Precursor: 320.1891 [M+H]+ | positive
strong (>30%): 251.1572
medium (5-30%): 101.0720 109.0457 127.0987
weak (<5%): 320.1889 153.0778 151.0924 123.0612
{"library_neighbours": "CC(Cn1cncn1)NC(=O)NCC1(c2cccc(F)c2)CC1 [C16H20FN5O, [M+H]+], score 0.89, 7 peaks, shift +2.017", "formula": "C16H22FN5O", "fragments": "251.1572 C14H20FN2O+; 109.0457 C7H6F+; 101.0720 C4H9N2O+", "rdbe": "8", "smiles": "CC(Cn1cncn1)NC(=O)NCC(C)(C)c1ccc(F)cc1", "instrument": "Bruker timsTOF Pro 2", "collision_energy": "stepped 20/40/60 eV", "ccs": "169.3"}
